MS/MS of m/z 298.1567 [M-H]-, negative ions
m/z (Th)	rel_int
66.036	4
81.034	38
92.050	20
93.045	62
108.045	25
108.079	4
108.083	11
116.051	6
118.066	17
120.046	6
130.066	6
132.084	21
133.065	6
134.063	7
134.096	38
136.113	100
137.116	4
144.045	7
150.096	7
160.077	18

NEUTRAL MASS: 299.1634
FORMULA: C17H21N3O2
NAME: 4-methyl-2-(5-methylfuran-2-yl)-N-(pyridin-4-yl)piperidine-1-carboxamide
SMILES: Cc1ccc(C2CC(C)CCN2C(=O)Nc2ccncc2)o1
INSTRUMENT: Bruker timsTOF Pro 2
COLLISION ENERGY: 60 eV
CCS: 179.8
